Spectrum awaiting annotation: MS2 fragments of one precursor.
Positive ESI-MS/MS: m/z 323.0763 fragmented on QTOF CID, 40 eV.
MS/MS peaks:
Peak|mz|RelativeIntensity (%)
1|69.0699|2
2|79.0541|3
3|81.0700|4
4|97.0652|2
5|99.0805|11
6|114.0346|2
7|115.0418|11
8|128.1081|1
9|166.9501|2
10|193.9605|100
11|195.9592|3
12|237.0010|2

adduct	[M+H]+
formula	C15H19BrN2O
smiles	CN(Cc1ccc(C#N)cc1Br)CC1CCOCC1
